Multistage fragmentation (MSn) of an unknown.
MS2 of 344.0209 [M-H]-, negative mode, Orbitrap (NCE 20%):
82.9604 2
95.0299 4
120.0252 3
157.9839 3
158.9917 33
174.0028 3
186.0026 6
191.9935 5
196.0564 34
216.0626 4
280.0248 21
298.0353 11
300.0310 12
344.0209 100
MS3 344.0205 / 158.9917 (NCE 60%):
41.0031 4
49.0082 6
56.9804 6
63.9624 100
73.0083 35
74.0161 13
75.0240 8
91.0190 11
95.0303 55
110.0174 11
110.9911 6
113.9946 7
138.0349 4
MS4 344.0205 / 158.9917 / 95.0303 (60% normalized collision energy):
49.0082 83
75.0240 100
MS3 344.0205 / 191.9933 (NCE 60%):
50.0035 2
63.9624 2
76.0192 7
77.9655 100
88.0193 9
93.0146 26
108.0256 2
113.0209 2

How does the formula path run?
C14H9F3NO4S-, minus C8H5F2NO2 gives C6H4FO2S-, minus O2S gives C6H4F-
C14H9F3NO4S-, minus C8H5FO2 gives C6H4F2NO2S-
1. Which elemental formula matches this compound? C14H10F3NO4S
2. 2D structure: O=C(O)c1ccc(F)c(CNS(=O)(=O)c2ccc(F)cc2F)c1
